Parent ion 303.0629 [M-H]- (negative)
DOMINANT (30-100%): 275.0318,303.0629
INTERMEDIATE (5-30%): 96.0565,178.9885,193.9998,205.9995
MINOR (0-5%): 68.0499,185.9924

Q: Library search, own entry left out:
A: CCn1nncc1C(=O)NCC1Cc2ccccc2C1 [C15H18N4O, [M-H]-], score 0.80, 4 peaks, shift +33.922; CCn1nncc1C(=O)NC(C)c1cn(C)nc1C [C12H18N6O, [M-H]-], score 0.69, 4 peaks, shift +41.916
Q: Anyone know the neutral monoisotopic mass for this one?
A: 304.0703
Q: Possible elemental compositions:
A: C12H12ClF3N4 (-0.3 ppm), C13H17ClO6 (-3.9 ppm), C15H10F6 (+5.0 ppm), C9H14Cl2N8 (-5.5 ppm), C13H15F2O4P (+8.5 ppm); 66 CHNOPSFCl formulas within 10 ppm
Q: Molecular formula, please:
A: C12H12ClF3N4
Q: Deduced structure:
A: CCn1nncc1CNc1ccc(Cl)c(C(F)(F)F)c1
Q: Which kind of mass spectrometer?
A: Bruker timsTOF Pro 2
Q: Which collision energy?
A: 20 eV
Q: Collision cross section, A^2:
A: 161.7
